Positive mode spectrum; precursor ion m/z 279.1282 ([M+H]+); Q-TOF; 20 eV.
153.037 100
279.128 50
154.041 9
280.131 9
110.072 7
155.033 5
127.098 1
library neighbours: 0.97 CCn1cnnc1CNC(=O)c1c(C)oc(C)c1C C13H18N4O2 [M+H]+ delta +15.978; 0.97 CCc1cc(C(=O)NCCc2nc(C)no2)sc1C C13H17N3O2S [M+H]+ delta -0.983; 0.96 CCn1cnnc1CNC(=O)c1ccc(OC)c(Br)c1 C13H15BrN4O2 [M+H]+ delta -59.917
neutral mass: 278.1201
formula: C13H18N4OS
smiles: CCc1sc(C(=O)NCc2nnc(C)n2C)cc1C
